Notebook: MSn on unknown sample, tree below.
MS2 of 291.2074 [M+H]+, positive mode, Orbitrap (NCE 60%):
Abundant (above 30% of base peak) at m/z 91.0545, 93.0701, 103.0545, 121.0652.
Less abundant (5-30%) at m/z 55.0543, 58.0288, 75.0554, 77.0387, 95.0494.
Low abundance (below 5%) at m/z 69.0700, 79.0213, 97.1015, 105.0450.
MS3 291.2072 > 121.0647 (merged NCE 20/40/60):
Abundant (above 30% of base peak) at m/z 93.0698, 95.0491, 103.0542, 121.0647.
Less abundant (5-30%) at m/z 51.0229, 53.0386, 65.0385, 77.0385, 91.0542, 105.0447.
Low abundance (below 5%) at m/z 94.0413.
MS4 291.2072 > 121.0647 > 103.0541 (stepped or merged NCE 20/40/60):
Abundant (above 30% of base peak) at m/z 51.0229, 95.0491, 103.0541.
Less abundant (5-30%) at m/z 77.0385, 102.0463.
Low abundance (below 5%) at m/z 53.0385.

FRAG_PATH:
C17H27N2O2+ -(C9H18N2O)-> C8H9O+ -(H2O)-> C8H7+
- What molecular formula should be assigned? C17H26N2O2
- Putative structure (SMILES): CC(c1cccc(O)c1)N(C)C(=O)NC1CCCCCC1
